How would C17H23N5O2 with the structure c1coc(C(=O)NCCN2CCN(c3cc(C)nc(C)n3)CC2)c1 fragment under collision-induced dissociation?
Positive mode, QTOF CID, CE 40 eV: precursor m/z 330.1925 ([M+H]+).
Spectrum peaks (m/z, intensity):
- tall (>30%): 176.1190 [C10H14N3+]	150.1034 [C8H12N3+]	138.0558 [C7H8NO2+]	95.0135 [C5H3O2+]
- medium (5-30%): 330.1928 [C17H24N5O2+]	193.1453 [C10H17N4+]	178.1344 [C10H16N3+]	136.0874 [C7H10N3+]	109.0768 [C6H9N2+]	107.0611 [C6H7N2+]
- short (<5%): 205.1454 [C11H17N4+]	152.1157	137.0950	123.0928 [C7H11N2+]
